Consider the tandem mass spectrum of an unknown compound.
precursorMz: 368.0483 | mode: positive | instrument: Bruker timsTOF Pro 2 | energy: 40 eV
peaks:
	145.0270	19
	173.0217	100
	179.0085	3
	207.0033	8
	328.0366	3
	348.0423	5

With [M+H]+ as the ion type, we get M = 368.0483 - 1.0073 = 367.0410.
Tolerance 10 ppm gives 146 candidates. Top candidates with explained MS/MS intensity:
C18H13ClF3NS +0.2 ppm, 100%
C11H7F2N9O2S -0.3 ppm, 100%
C11H12F6NO4P +0.6 ppm, 100%
C16H9F4N3OS +2.1 ppm, 100%
Fragment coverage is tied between C16H9F4N3OS and C18H13ClF3NS; the assignment is C16H9F4N3OS (+2.1 ppm, RDBE 12).
Which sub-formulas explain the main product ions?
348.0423 C16H9F3N3OS+, loss of hydrogen fluoride (FH)
207.0033 C9H4FN2OS+, loss of C7H6F3N
173.0217 C8H4F3O+, loss of C8H6FN3S
It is N-[3-(4-fluorophenyl)-1,2,4-thiadiazol-5-yl]-2-(trifluoromethyl)benzamide, C16H9F4N3OS; SMILES string c1cc(-c2nsc(NC(=O)c3ccccc3C(F)(F)F)n2)ccc1F.
